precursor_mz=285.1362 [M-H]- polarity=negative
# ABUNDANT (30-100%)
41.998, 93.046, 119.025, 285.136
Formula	C15H18N4O2
Fragments	119.025 C6H3N2O-; 93.046 C5H5N2-; 41.998 CNO-
Smiles	Cn1cc(C(=O)Nc2ccncc2)c(C2CCOCC2)n1
Instrument	Orbitrap ID-X
Collision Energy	NCE 45
